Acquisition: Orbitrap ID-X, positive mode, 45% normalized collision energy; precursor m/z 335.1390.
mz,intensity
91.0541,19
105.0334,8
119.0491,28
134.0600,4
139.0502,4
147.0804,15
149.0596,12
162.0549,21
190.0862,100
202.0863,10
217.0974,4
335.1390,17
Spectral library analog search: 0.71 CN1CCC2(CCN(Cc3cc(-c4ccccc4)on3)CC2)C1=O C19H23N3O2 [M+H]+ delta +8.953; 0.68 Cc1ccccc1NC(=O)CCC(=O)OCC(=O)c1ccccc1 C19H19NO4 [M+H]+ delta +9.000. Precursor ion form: [M+H]+. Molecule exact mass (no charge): 334.1317. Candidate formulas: C20H18N2O3 (-0.1 ppm), C18H20F2N2S (+0.6 ppm), C17H25ClF2S (-4.9 ppm); 30 CHNOPSFCl formulas within 5 ppm. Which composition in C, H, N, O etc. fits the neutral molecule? C20H18N2O3. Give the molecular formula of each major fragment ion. 217.0974 C12H13N2O2+; 139.0502 C6H7N2O2+; 119.0491 C8H7O+; 105.0334 C7H5O+; 91.0541 C7H7+. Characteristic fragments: 105.0334 = benzoyl. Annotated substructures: ketone; benzene ring; pyrimidine. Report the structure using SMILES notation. CCOc1ccc(-c2cc(=O)n(CC(=O)c3ccccc3)cn2)cc1.
